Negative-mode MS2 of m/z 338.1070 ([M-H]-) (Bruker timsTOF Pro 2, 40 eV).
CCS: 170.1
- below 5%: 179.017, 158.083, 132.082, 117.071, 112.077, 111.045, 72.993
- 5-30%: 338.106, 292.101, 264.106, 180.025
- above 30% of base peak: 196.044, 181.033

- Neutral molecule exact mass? 339.1140
- Assign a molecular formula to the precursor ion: C16H20NO5S-
- Which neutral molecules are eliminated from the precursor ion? CH2O2 (formic acid (or H2O + CO)) to 292.101
- From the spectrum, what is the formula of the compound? C16H21NO5S
- Functional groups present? carboxylic acid, alcohol, sulfonamide, benzene ring, piperidine
- SMILES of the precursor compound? O=C(O)C(O)C1CCN(S(=O)(=O)c2ccc3c(c2)CCC3)CC1
